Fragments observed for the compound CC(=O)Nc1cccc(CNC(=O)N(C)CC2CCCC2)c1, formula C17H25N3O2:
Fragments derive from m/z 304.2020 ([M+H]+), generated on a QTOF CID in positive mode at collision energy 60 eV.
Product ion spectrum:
intense, 30-100%: 106.0660 | moderate, 5-30%: 77.0389 79.0545 83.0860 107.0502 148.0764 | faint, 0-5%: 89.0387
CCS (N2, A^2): 170.8
